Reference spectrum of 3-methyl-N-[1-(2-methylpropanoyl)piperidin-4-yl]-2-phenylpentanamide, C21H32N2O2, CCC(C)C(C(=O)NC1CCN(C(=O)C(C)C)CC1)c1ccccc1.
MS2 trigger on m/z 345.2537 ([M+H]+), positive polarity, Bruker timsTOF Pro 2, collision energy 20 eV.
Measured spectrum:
- TALL [>30%]: 171.150 [C9H19N2O+]; 345.255 [C21H33N2O2+]
- MEDIUM [5-30%]: 91.056 [C7H7+]; 105.071; 147.118 [C11H15+]; 154.124 [C9H16NO+]; 275.213 [C17H27N2O+]
- SHORT [<5%]: 84.082 [C5H10N+]
